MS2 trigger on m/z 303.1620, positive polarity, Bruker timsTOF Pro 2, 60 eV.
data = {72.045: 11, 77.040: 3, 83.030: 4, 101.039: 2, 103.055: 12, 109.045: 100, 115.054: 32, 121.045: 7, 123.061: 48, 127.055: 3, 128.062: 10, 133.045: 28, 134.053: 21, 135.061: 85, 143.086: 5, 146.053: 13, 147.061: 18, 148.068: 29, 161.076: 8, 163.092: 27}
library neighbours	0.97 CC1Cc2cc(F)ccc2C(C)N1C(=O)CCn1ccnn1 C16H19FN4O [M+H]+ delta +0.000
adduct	[M+H]+
neutral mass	302.1543
formula	C16H19FN4O
smiles	CC1CCc2c(F)cccc2C1NC(=O)CCn1cncn1
